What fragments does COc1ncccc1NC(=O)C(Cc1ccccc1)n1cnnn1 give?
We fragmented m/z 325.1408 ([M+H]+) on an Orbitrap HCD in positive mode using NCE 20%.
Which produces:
msms:
  - [91.054, 5]
  - [103.054, 4]
  - [105.070, 22]
  - [120.081, 100]
  - [124.063, 4]
  - [125.071, 20]
  - [131.049, 11]
  - [134.096, 7]
  - [145.076, 27]
  - [150.066, 81]
  - [151.050, 59]
  - [163.050, 6]
  - [206.080, 4]
  - [213.103, 19]
  - [227.118, 16]
  - [255.113, 17]
  - [269.140, 17]
  - [282.124, 8]
  - [297.135, 12]
